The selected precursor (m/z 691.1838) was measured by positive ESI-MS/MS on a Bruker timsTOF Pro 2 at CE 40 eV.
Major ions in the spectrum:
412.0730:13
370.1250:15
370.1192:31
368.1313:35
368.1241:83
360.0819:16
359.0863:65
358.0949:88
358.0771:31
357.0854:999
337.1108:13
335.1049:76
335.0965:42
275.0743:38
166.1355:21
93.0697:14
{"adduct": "[2M+Na]+", "formula": "C14H17F3N2O2S", "smiles": "CCOC1CC(NC(=O)c2ncsc2C(F)(F)F)C12CCC2"}
